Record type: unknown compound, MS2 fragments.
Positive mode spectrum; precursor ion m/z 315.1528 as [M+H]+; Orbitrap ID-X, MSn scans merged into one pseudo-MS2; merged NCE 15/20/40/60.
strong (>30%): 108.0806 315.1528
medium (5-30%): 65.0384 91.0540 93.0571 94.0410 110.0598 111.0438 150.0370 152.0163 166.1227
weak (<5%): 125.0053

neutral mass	314.1453
precursor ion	C18H23N2OS+
fragments	166.1227 C10H16NO+, 152.0163 C7H6NOS+, 150.0370 C8H8NS+, 110.0598 C6H8NO+, 108.0806 C7H10N+, 94.0410 C6H6O+, 93.0571 C6H7N+, 91.0540 C7H7+
formula	C18H22N2OS
rdbe	9
groups	aniline nitrogen; benzene ring
smiles	CCCCOc1ccc(NC(=S)Nc2ccc(C)cc2)cc1
